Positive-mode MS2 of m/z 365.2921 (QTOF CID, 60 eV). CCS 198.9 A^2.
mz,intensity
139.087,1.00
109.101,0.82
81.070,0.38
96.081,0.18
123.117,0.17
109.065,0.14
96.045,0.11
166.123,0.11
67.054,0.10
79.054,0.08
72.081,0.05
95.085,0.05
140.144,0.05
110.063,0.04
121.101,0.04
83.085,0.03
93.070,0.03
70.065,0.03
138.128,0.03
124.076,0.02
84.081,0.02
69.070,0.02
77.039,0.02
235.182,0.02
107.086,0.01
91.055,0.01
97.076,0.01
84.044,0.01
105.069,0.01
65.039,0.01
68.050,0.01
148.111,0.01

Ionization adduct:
[M+H]+
Theoretical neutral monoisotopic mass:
364.2838
Precursor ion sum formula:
C20H37N4O2+
Peak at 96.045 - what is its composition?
C5H6NO+
Precursor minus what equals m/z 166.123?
C10H21N3O
Neutral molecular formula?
C20H36N4O2
Give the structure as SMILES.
CCCNC(=O)CN1CCC(NC(=O)N2CC(C)(C)C3CCCC32)CC1
What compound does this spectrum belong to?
3,3-dimethyl-N-{1-[(propylcarbamoyl)methyl]piperidin-4-yl}-octahydrocyclopenta[b]pyrrole-1-carboxamide
